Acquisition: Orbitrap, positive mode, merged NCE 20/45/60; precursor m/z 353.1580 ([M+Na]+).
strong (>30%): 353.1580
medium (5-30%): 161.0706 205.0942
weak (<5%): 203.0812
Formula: C17H22N4O3
Smiles: Cn1c(=O)n(CCC(=O)N2CCCC(C(N)=O)C2)c2ccccc21
